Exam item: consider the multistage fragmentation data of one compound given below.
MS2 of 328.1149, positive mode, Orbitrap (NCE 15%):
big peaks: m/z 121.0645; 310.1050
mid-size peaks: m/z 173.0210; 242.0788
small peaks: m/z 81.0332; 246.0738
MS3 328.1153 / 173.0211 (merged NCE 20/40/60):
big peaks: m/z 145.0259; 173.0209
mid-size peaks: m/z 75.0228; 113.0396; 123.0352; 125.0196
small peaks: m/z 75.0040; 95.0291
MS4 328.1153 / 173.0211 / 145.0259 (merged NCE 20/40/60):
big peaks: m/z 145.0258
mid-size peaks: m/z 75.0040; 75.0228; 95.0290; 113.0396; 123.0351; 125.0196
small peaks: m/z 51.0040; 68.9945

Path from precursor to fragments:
C16H17F3NO3+, minus C8H13NO2 gives C8H4F3O+, minus CO gives C7H4F3+
Q: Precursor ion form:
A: [M+H]+
Q: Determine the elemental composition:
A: C16H16F3NO3
Q: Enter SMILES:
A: CC(O)(CNC(=O)c1ccccc1C(F)(F)F)Cc1ccco1
